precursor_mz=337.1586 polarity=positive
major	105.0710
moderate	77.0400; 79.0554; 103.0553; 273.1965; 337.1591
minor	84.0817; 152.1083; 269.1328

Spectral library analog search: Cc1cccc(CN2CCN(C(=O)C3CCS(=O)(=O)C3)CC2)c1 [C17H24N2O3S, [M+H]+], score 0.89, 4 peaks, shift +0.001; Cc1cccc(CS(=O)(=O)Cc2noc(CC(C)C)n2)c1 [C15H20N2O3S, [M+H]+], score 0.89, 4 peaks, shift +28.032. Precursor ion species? [M+H]+. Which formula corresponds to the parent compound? C17H24N2O3S. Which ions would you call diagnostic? 77.0400 = phenyl. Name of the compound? N-(1-cyclopropanecarbonylpiperidin-4-yl)-1-(3-methylphenyl)methanesulfonamide. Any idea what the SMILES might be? Cc1cccc(CS(=O)(=O)NC2CCN(C(=O)C3CC3)CC2)c1. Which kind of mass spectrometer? Bruker timsTOF Pro 2. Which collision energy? stepped 20/40/60 eV. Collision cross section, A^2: 249.5.
